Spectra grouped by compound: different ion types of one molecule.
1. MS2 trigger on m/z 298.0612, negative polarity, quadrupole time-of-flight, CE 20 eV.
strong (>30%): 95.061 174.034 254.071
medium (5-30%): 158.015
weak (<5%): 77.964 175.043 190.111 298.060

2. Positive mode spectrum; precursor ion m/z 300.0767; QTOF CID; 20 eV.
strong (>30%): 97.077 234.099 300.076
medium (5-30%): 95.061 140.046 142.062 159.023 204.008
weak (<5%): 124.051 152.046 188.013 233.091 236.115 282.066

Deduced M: 299.0685 from 298.0612 as [M-H]-, 299.0694 from 300.0767 as [M+H]+.
Which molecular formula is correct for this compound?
C10H13N5O4S
Which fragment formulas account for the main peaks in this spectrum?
from the [M-H]- precursor, 254.071 C9H12N5O2S-, 174.034 C5H8N3O2S-, 95.061 C5H7N2-, 77.964 NO2S-
Give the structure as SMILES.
Cc1n[nH]c(C)c1S(=O)(=O)Nc1cc(C(=O)O)n(C)n1
